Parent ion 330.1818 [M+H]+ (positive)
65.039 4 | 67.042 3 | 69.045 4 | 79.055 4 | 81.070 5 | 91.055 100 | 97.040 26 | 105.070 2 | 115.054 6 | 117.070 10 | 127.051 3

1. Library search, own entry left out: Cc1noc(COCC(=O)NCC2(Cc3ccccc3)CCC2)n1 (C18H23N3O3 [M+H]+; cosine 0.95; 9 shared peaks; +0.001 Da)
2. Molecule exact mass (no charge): 329.1739
3. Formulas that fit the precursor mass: C11H29ClN5O2P (-0.7 ppm), C18H23N3O3 (+1.8 ppm), C11H20FN9O2 (+6.5 ppm); 36 CHNOPSFCl formulas within 10 ppm
4. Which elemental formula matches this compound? C18H23N3O3
5. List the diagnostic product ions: 91.055 = benzyl/tropylium
6. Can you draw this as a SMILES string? Cc1noc(COCC(=O)NC2CCC(c3ccccc3)CC2)n1
7. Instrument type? Bruker timsTOF Pro 2
8. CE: 60 eV
9. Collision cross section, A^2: 187.9
